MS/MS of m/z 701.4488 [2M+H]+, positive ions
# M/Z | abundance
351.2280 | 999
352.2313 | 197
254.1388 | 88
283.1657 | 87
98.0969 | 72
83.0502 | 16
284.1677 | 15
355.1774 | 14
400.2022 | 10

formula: C19H30N2O4
groups: amide, lactam, morpholine
smiles: CC1(C)CN(C(=O)C2CC(=O)N(C3CCCC3)C2)CC2(CCOC2)O1
name: 1-cyclopentyl-4-{7,7-dimethyl-2,6-dioxa-9-azaspiro[4.5]decane-9-carbonyl}pyrrolidin-2-one
instrument: Bruker timsTOF Pro 2
collision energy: 40 eV
ccs: 265.4
